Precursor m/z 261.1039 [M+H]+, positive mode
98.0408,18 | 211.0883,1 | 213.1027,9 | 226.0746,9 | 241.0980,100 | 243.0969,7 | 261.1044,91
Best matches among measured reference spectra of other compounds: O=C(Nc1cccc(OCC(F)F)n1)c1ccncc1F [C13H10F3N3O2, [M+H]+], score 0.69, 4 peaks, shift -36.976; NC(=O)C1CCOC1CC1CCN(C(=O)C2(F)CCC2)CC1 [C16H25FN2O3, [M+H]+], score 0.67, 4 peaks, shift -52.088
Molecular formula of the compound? C14H13FN2O2
Key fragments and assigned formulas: 241.0980 C14H13N2O2+, 226.0746 C13H10N2O2+, 213.1027 C13H13N2O+, 98.0408 C5H5FN+
Substructure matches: amide; phenol; benzene ring; pyridine; aryl fluoride
Annotation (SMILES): c1cc(C)c(O)c(C)c1NC(=O)c1ccncc1F
Which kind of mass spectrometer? Bruker timsTOF Pro 2
Which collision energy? 20 eV
CCS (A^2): 163.4
